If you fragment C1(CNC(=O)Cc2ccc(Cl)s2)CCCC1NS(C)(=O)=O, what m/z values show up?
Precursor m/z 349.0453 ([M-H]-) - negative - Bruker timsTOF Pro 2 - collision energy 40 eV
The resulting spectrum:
Product m/z,INTENSITY
78.9728,0.05
78.9861,0.05
93.9964,0.34
97.0118,0.13
104.0143,0.07
122.9918,0.04
136.9931,0.09
138.0021,0.65
140.0182,0.28
146.0610,0.08
160.0437,0.51
172.0444,0.15
189.0710,0.05
191.0859,1.00
207.0958,0.03
218.0633,0.05
234.0832,0.15
235.0914,0.04
Collision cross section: 179.1
